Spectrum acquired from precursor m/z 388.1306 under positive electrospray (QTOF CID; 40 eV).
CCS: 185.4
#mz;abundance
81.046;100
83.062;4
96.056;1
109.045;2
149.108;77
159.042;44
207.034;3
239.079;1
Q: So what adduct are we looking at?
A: [M+H]+
Q: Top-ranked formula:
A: C17H20F3N3O2S
Q: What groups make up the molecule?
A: sulfonamide; benzene ring; pyrazole; trifluoromethyl
Q: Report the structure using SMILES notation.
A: O=S(=O)(Cc1cccc(C(F)(F)F)c1)NCc1ccn(C2CCCC2)n1
